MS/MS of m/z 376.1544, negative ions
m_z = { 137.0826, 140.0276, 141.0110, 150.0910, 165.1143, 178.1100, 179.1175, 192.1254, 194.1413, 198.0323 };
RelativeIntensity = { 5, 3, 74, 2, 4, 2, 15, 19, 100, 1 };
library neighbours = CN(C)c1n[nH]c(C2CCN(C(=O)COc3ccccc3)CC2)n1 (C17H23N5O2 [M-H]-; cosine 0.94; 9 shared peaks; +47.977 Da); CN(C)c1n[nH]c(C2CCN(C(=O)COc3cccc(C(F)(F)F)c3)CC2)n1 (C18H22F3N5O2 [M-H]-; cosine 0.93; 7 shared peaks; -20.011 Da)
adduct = [M-H]-
formula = C18H24ClN5O2
fragments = 194.1413 C9H16N5-; 192.1254 C9H14N5-; 141.0110 C7H6ClO-
groups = amide, benzene ring, piperidine, aryl chloride
smiles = Cc1cc(Cl)ccc1OCC(=O)N1CCC(c2nc(N(C)C)n[nH]2)CC1
instrument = Bruker timsTOF Pro 2
collision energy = 40 eV
ccs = 199.8
